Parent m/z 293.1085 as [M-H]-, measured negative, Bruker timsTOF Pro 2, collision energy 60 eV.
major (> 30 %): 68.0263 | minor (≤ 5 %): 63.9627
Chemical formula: C13H18N4O2S. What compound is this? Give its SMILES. Cc1cc(C)c(S(=O)(=O)NCCn2cncn2)c(C)c1.
